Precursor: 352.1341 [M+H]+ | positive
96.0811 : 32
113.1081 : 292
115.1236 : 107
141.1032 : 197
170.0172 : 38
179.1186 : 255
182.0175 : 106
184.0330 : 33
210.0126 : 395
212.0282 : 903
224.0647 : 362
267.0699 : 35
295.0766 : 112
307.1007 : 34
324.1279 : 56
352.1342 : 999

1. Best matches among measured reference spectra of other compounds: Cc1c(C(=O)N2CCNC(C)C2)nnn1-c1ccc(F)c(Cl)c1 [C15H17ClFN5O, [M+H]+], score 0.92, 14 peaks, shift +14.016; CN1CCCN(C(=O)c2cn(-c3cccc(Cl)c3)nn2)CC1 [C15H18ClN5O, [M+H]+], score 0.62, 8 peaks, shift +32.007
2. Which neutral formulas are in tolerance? C21H18FNO3 (-0.7 ppm), C16H19ClFN5O (+1.7 ppm), C16H18F5NO2 (+3.0 ppm), C19H18ClN5 (+5.0 ppm), C12H25F3NO3PS (+6.7 ppm); 75 CHNOPSFCl formulas within 10 ppm
3. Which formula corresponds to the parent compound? C16H19ClFN5O
4. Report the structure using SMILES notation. Cc1c(C(=O)N2CC(C)NC(C)C2)nnn1-c1ccc(F)c(Cl)c1
5. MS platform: Bruker timsTOF Pro 2
6. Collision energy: 20 eV
7. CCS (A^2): 190.7
